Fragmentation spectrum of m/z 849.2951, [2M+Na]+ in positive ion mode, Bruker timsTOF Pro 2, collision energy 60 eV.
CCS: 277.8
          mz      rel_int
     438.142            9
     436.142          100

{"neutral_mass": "413.1522", "formula": "C20H23N5O3S", "precursor_ion": "C40H46N10NaO6S2+"}
